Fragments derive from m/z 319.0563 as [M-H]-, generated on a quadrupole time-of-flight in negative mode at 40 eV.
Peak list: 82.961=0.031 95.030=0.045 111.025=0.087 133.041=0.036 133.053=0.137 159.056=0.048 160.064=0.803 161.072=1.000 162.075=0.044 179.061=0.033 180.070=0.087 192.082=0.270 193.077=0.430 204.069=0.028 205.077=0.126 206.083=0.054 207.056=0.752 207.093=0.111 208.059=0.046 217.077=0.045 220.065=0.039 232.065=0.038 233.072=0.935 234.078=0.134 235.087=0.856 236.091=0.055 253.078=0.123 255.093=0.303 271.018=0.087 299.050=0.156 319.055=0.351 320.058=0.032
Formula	C15H13FN2O3S
Smiles	O=C1CCc2cc(NS(=O)(=O)c3ccccc3F)ccc2N1
